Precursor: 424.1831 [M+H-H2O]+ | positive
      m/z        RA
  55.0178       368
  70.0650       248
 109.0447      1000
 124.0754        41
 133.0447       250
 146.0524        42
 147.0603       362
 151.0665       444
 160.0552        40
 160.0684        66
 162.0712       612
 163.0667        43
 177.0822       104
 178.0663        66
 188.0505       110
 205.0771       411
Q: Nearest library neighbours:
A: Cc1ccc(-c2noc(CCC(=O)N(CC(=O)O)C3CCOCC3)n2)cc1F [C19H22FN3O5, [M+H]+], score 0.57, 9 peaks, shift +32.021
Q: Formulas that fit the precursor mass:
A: C24H25F2N3O3 (0.0 ppm), C28H28NO2P (+1.4 ppm), C17H36N3O4PS2 (-4.8 ppm); 77 CHNOPSFCl formulas within 5 ppm
Q: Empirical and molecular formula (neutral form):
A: C24H25F2N3O3
Q: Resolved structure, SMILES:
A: Cc1cc(-c2noc(CCC(=O)N3CCCC3CC(O)c3ccc(F)cc3)n2)ccc1F
Q: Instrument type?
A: Orbitrap ID-X
Q: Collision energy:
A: NCE 60%
